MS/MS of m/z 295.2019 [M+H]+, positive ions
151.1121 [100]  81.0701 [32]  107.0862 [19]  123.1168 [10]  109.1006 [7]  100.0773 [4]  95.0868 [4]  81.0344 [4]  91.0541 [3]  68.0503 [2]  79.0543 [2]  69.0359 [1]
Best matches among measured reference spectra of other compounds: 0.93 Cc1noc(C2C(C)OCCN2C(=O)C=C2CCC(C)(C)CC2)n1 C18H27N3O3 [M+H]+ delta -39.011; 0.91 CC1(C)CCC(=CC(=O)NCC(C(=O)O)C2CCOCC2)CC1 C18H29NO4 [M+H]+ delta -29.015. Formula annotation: C16H26N2O3. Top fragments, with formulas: 151.1121 C10H15O+, 107.0862 C8H11+, 81.0701 C6H9+. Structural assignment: C(N)(=O)C1CC(OC)CN1C(=O)C=C1CCC(C)(C)CC1. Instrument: Bruker timsTOF Pro 2. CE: 40 eV. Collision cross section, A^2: 175.7.
